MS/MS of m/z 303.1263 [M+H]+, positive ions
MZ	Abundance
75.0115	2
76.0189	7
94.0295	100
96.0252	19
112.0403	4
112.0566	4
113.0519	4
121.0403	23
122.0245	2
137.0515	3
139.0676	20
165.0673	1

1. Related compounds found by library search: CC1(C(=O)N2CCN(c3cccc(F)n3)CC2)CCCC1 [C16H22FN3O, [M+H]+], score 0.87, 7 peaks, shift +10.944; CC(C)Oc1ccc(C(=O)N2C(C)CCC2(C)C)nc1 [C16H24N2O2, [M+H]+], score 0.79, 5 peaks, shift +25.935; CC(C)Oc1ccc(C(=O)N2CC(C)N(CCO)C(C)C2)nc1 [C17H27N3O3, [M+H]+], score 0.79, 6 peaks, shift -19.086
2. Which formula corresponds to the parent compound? C15H15FN4O2
3. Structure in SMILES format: O=C(c1cc(O)ccn1)N1CCN(c2ccc(F)cn2)CC1
4. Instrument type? Bruker timsTOF Pro 2
5. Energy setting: 60 eV
